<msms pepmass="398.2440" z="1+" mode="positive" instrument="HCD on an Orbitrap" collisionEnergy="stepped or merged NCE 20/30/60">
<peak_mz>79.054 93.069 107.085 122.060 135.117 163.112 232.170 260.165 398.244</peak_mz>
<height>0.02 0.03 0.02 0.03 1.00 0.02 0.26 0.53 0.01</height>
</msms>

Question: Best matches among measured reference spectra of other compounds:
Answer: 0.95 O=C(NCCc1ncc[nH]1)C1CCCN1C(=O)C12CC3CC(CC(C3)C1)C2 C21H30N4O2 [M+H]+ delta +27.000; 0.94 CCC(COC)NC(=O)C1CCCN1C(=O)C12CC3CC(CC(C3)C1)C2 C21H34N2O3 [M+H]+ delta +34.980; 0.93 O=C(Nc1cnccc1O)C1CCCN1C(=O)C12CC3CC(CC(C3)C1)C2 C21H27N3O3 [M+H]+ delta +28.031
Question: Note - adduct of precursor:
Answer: [M+H]+
Question: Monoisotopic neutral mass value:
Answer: 397.2365
Question: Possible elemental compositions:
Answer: C23H31N3O3 (+0.5 ppm), C20H35ClF3NO (+2.0 ppm), C18H31F4N3O2 (+3.7 ppm), C13H32FN9O2S (-4.1 ppm); 23 CHNOPSFCl formulas within 5 ppm
Question: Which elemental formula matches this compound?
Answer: C23H31N3O3
Question: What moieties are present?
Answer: amide; methoxy; pyridine; pyrrolidine
Question: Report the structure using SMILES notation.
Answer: COc1ccc(CNC(=O)C2CCCN2C(=O)C23CC4CC(CC(C4)C2)C3)cn1
